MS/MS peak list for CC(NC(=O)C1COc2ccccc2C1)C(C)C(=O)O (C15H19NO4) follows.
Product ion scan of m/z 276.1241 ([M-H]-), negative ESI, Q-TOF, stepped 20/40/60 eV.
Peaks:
```
133.0660	999 C9H9O-
276.1241	676 C15H18NO4-
176.0717	476 C10H10NO2-
116.0716	187 C5H10NO2-
146.0612	56 C9H8NO-
158.0614	45 C10H8NO-
131.0501	21 C9H7O-
```
